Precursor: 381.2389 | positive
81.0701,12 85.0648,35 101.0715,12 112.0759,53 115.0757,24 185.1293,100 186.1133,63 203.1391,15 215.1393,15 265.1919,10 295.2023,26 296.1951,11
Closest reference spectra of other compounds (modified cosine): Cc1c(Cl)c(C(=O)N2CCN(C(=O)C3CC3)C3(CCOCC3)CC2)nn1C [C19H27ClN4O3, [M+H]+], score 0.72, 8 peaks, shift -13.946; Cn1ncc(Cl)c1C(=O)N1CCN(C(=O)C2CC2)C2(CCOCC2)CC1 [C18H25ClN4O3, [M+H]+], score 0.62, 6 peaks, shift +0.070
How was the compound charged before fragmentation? [M+H]+
Neutral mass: 380.2311
Give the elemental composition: C20H32N2O5
Fragment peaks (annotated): 295.2023 C16H27N2O3+; 186.1133 C9H16NO3+; 185.1293 C9H17N2O2+; 112.0759 C6H10NO+; 85.0648 C5H9O+
Q: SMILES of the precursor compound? O=C(COCC1CCCO1)N1CCN(C(=O)C2CC2)C2(CCOCC2)CC1
MS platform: Bruker timsTOF Pro 2
Which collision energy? 40 eV
Collision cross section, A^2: 185.2
